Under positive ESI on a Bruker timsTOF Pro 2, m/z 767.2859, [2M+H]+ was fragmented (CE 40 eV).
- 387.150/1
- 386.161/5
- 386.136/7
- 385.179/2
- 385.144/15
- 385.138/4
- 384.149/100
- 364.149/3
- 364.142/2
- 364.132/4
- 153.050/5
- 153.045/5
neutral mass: 383.1392
formula: C17H20F3N5S
precursor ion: C34H41F6N10S2+
smiles: Cc1cn2c(CNCC3CCc4nc(C(F)(F)F)cn4C3)c(C)nc2s1
